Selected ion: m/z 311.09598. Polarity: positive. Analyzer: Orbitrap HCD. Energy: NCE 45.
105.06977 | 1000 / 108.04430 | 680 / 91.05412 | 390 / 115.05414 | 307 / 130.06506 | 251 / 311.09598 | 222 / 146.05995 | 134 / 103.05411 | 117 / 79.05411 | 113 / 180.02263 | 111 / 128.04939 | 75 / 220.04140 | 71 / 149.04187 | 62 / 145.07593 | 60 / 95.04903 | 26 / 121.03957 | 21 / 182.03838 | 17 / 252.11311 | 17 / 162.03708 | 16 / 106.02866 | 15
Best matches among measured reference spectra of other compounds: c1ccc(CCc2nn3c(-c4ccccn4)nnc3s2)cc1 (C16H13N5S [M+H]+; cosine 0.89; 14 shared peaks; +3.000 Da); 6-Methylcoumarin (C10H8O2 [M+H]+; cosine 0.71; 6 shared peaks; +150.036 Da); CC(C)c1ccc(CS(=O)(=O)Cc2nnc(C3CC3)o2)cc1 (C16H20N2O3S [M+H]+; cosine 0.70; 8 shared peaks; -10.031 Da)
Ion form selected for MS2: [M+H]+
Anyone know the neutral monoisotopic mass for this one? 310.0888
Formula: C16H14N4OS
Output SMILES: Cc1occc1-c1nnc2sc(CCc3ccccc3)nn12
